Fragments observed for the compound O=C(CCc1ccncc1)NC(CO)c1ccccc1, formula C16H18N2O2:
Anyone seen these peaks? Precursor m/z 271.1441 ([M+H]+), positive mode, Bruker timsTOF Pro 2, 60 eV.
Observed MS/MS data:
# BIG PEAKS [30-100%]
106.066
# MID-SIZE PEAKS [5-30%]
77.039 103.055 93.058 78.034 79.055
# SMALL PEAKS [0-5%]
80.050 79.042 91.055 92.050
CCS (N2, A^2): 165.1
